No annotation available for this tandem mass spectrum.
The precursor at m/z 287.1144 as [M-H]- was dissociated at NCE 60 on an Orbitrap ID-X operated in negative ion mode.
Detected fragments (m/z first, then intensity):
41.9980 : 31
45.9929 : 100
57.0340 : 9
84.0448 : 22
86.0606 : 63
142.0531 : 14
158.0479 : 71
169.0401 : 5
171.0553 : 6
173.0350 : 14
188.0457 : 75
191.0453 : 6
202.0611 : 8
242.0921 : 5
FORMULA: C14H16N4O3
SMILES: CC(C)(CNc1ccnc2c([N+](=O)[O-])cccc12)C(N)=O
